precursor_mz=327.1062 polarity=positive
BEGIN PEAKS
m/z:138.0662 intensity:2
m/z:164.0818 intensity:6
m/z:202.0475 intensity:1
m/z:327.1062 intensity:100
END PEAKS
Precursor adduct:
[M+H]+
Possible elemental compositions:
C14H13F3N4O2 (-0.4 ppm), C12H18N6OS2 (+1.8 ppm), C15H18O8 (-3.8 ppm), C19H18O3S (+3.9 ppm); 34 CHNOPSFCl formulas within 5 ppm
What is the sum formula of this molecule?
C14H13F3N4O2
Formula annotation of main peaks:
164.0818 C8H10N3O+
functional_groups:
methoxy; pyridine; pyrimidine; trifluoromethyl
Please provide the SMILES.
COc1ccnc(N2CC(Oc3ccnc(C(F)(F)F)c3)C2)n1
Instrument:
Orbitrap ID-X
Energy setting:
20% (normalized)
